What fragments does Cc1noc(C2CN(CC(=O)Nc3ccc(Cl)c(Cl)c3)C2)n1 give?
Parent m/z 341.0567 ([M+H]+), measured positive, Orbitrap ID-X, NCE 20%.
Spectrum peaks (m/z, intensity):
152.0818|100% / 341.0569|54% / 111.0553|51% / 173.9874|40% / 231.0090|35% / 42.0339|3% / 55.0179|2%
